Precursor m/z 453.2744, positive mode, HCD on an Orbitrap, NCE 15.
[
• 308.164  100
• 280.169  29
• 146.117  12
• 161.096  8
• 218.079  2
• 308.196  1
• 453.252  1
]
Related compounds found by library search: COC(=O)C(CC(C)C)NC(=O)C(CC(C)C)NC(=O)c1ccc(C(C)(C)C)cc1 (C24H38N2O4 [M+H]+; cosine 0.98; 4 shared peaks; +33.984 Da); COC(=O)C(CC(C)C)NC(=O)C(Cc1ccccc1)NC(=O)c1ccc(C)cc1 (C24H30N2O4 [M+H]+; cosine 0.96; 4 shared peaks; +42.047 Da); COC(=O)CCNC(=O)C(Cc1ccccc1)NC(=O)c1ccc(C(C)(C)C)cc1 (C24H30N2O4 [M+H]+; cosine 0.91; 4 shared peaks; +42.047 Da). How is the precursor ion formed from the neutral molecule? [M+H]+. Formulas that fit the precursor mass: C19H40N4O6S (+0.6 ppm), C27H36N2O4 (-0.8 ppm), C27H42ClFS (-1.9 ppm), C28H37FN2S (+2.2 ppm), C26H39F2O2P (+3.4 ppm); 43 CHNOPSFCl formulas within 5 ppm. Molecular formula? C27H36N2O4. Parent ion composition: C27H37N2O4+. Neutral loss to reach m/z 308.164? C7H15NO2. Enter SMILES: C(CC(C)C)(NC(=O)C(Cc1ccccc1)NC(=O)c1ccc(C(C)(C)C)cc1)C(=O)OC. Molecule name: methyl N-((4-tert-butylphenyl)carbonyl)phenylalanylleucinate.
